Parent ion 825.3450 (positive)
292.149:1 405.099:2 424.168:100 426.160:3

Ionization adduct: [2M+Na]+. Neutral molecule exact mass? 401.1773. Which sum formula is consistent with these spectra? C21H27N3O3S. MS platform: Bruker timsTOF Pro 2. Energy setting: 60 eV. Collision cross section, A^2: 285.6.
